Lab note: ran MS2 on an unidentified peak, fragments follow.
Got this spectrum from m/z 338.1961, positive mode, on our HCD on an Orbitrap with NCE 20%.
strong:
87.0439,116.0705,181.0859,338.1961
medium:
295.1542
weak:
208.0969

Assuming [M+H]+, what neutral mass results? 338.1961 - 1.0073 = 337.1888 Da.
Searched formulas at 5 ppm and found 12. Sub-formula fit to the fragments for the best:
C18H27NO5 -0.3 ppm, 100%
C16H29F2NO2S +0.3 ppm, 100%
C13H28ClN5O3 +2.2 ppm, 72%
C11H27N7O3S -2.3 ppm, 81%
Candidate C18H27NO5 preferred (-0.3 ppm, RDBE 6); candidates such as C16H29F2NO2S achieve the same coverage only with more heteroatom kinds.
With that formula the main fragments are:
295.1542 C16H23O5+, loss of C2H5N
208.0969 C11H14NO3+, loss of C7H14O2
181.0859 C10H13O3+, loss of C8H15NO2
116.0705 C5H10NO2+, loss of C13H18O3
87.0439 C4H7O2+, loss of C14H21NO3
This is 6,6-dimethyl-7-(3,4,5-trimethoxyphenyl)-1,4-dioxa-8-azaspiro[4.5]decane (C18H27NO5): COc1cc(C2NCCC3(OCCO3)C2(C)C)cc(OC)c1OC
Alternative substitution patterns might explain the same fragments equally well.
